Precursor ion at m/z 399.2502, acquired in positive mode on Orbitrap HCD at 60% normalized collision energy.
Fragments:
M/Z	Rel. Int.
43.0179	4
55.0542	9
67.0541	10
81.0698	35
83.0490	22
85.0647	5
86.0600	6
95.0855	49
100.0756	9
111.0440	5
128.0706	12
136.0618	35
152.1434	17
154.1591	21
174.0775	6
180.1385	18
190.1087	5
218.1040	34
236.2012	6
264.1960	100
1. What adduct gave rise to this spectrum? [M+H]+
2. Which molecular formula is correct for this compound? C21H30N6O2
3. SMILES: Nc1ncnc2c1ncn2CC1CCC(C(=O)N2CCCC3(CCCCC3)C2)O1
4. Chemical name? rac-9-{[(2R,5S)-5-{2-azaspiro[5.5]undecane-2-carbonyl}oxolan-2-yl]methyl}-9H-purin-6-amine
